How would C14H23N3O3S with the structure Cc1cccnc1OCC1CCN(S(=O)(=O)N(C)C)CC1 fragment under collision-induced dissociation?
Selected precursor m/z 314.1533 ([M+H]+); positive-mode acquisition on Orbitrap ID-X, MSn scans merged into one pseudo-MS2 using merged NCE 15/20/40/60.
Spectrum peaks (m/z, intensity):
high (30-100%) at m/z 108.0112 / 205.1006.
mid (5-30%) at m/z 44.0494.
low (0-5%) at m/z 42.0338 / 55.0416 / 96.0806 / 97.0885 / 98.0962.
